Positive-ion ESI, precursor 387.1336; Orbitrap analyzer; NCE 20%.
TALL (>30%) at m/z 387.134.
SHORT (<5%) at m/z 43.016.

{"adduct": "[M+H]+", "neutral_mass": "386.1267", "candidate_formulas": "C15H22N4O6S (+0.8 ppm), C23H18N2O4 (-0.9 ppm), C14H20FN6O4P (-1.2 ppm), C17H32Cl2OS2 (-2.2 ppm), C9H23F4N6O2PS (-3.6 ppm); 71 CHNOPSFCl formulas within 5 ppm", "formula": "C23H18N2O4"}
